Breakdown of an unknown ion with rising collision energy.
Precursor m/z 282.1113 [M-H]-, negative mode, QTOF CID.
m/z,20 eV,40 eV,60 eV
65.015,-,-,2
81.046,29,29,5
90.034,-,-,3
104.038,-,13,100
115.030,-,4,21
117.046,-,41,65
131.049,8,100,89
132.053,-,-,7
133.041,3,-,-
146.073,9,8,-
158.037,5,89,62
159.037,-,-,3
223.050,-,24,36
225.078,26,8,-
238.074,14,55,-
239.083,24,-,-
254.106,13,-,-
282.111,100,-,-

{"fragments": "81.046 C4H5N2-", "formula": "C13H13N7O", "smiles": "Cn1cc(C(=O)Nc2cccc(-c3nnnn3C)c2)cn1"}
